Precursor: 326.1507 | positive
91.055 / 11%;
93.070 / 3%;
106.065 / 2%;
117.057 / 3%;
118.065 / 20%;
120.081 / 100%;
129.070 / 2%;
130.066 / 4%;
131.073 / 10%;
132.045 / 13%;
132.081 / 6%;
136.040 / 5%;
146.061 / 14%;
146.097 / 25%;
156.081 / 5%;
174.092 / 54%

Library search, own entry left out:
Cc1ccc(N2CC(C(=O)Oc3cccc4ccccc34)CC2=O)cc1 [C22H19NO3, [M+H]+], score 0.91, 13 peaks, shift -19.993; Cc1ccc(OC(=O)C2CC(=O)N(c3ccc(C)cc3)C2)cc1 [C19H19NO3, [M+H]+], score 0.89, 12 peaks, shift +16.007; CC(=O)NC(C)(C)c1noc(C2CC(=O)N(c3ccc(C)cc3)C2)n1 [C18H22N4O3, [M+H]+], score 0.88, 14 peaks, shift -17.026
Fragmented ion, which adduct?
[M+H]+
Formulas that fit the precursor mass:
C10H21ClFN7O2 (+1.5 ppm), C18H19N3O3 (+2.4 ppm), C10H20F5N3O3 (+2.9 ppm), C12H24ClN3O5 (+9.1 ppm); 39 CHNOPSFCl formulas within 10 ppm
Top-ranked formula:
C18H19N3O3
Write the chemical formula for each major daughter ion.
174.092 C11H12NO+; 146.097 C10H12N+; 146.061 C9H8NO+; 132.045 C8H6NO+; 131.073 C9H9N+; 120.081 C8H10N+; 118.065 C8H8N+; 91.055 C7H7+
Structure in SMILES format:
Cc1ccc(N2CCC(NC(=O)c3cc(C4CC4)on3)C2=O)cc1
Instrument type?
Bruker timsTOF Pro 2
Collision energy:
40 eV
CCS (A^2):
182.8
